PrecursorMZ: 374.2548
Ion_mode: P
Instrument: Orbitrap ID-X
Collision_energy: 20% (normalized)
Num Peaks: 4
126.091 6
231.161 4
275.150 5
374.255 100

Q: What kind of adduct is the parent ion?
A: [M+H]+
Q: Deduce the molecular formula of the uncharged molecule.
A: C20H31N5O2
Q: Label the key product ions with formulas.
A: 275.150 C14H19N4O2+, 231.161 C13H19N4+, 126.091 C7H12NO+
Q: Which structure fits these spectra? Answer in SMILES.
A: CC1CCN(C(=O)N2CC(CNC(=O)C3CC3)C(c3cncn3C)C2)CC1
